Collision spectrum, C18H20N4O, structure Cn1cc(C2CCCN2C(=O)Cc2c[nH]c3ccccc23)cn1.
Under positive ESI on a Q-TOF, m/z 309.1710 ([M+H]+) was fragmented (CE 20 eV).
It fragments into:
small peaks: 199.123
mid-size peaks: 152.119 309.172
big peaks: 70.066 130.066 135.092 227.118
